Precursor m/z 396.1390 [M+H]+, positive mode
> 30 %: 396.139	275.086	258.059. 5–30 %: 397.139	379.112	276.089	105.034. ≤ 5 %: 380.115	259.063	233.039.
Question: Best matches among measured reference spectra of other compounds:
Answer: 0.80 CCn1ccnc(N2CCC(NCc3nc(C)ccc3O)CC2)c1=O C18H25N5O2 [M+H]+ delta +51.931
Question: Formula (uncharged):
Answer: C21H21N3O3S
Question: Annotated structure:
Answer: CCCC(NC(=O)c1ccccc1)c1nc(-c2ccc(O)c(C(N)=O)c2)cs1
Question: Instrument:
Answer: Bruker timsTOF Pro 2
Question: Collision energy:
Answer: 20 eV
Question: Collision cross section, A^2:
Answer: 199.3
